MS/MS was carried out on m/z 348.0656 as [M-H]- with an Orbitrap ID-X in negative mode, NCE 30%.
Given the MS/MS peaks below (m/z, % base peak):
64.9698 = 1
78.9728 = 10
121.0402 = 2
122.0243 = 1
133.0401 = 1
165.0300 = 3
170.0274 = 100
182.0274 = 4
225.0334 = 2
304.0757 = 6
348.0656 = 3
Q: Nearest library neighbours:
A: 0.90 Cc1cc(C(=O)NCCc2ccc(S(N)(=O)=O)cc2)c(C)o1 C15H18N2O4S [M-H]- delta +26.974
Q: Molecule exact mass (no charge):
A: 349.0732
Q: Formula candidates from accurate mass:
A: C13H17F2N3O2S2 (-0.4 ppm), C18H11F4NO2 (+0.8 ppm), C15H15N3O5S (-1.0 ppm), C15H12F5NO3 (-2.5 ppm), C7H15Cl2F2N9O (-4.6 ppm); 49 CHNOPSFCl formulas within 5 ppm
Q: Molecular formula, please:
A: C15H15N3O5S
Q: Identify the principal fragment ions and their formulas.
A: 304.0757 C14H14N3O3S-; 170.0274 C7H8NO2S-; 78.9728 HNO2S-
Q: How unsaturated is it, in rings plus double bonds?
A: 10
Q: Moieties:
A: carboxylic acid, amide, sulfonamide, benzene ring, pyridine
Q: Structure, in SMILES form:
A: NS(=O)(=O)c1ccc(CCNC(=O)c2ccnc(C(=O)O)c2)cc1
